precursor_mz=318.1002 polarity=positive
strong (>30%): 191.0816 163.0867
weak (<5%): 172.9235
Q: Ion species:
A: [M+H]+
Q: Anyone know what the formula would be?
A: C16H16ClN3O2
Q: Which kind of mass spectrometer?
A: Orbitrap ID-X
Q: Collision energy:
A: NCE 20%
